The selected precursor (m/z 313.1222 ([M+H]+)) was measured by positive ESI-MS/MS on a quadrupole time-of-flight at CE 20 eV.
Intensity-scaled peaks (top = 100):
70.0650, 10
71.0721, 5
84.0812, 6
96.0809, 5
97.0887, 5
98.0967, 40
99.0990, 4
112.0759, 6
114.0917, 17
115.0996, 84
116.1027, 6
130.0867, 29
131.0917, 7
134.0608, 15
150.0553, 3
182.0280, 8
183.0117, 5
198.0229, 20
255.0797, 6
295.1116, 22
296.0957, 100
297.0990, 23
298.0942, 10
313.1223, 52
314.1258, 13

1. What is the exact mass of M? 312.1144
2. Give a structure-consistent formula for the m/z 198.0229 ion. C8H8NO3S+
3. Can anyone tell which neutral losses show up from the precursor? H3N (ammonia) to 296.0957, H2O (water) to 295.1116
4. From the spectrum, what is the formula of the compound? C14H20N2O4S
5. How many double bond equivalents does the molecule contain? 6
6. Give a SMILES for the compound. Cc1ccc(S(=O)(=O)N2CC(C)OC(C)C2)cc1C(N)=O
